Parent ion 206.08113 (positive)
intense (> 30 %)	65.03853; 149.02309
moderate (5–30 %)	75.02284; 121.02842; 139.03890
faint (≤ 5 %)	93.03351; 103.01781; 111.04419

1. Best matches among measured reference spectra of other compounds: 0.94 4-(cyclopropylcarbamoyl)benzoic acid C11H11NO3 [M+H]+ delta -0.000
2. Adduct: [M+H]+
3. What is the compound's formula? C11H11NO3
4. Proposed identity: 3-(cyclopropylcarbamoyl)benzoic acid
5. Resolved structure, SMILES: C1(NC(=O)c2cccc(C(=O)O)c2)CC1
6. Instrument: Orbitrap ID-X, MSn scans merged into one pseudo-MS2
7. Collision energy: stepped or merged NCE 15/20/40/60
